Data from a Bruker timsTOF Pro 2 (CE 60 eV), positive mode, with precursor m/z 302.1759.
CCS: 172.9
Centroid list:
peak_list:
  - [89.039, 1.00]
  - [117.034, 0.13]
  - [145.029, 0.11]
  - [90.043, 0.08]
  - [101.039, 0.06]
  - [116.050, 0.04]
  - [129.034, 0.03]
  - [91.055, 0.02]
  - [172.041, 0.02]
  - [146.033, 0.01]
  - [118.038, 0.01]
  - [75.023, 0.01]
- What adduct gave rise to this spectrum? [M+H]+
- Which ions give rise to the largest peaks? 145.029 C9H5O2+, 117.034 C8H5O+, 101.039 C8H5+
- Suggest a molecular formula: C18H23NO3
- From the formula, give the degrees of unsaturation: 8
- Best-matching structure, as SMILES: CCC(C)N(C(=O)c1cc2ccccc2c(=O)o1)C(C)CC
- Annotated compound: N,N-bis(butan-2-yl)-1-oxo-1H-isochromene-3-carboxamide
